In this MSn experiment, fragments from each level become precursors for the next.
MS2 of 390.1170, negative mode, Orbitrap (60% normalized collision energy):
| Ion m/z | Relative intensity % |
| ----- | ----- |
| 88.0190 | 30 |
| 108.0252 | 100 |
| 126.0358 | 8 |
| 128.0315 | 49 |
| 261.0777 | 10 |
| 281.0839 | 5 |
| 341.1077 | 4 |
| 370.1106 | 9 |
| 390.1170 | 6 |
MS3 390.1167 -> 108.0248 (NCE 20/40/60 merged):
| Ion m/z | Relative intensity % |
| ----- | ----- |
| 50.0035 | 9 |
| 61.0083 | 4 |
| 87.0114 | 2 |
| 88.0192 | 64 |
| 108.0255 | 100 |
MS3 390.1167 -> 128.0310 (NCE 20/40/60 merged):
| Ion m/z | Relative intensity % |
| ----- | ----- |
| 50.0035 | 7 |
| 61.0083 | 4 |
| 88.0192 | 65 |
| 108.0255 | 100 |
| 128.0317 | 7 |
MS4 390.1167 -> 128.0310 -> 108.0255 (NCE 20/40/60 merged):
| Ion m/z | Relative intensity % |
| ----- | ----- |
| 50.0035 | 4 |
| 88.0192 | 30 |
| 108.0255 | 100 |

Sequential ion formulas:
C21H14F2N5O- -(C15H11FN4O)-> C6H3FN-
C21H14F2N5O- -(C15H10N4O)-> C6H4F2N- -(FH)-> C6H3FN-
adduct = [M-H]-
formula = C21H15F2N5O
smiles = C(=O)(c1c(F)ccc(N)c1F)c1c[nH]c2ncc(-c3cnc(C4CC4)nc3)cc12
